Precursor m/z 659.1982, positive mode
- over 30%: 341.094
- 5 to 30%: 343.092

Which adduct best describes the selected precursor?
[2M+Na]+
Neutral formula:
C16H18N2O3S
MS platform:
Bruker timsTOF Pro 2
Energy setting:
20 eV
CCS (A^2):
253.3
